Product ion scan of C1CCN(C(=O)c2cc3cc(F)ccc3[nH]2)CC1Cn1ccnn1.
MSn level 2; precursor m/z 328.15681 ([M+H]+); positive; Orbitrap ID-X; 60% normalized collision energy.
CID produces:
MZ <- c(162.03508, 134.04010, 98.09639, 107.02918, 148.05579, 152.05069, 44.04951, 96.08074, 81.06983, 56.04946, 79.05416, 70.06507, 167.12936, 69.06979)
rel_int <- c(100, 18, 15, 14, 14, 12, 10, 4, 4, 3, 3, 2, 2, 2)
label <- c("C9H5FNO+", "C8H5FN+", "C6H12N+", NA, NA, NA, "C2H6N+", "C6H10N+", "C6H9+", "C3H6N+", "C6H7+", "C4H8N+", "C8H15N4+", "C5H9+")
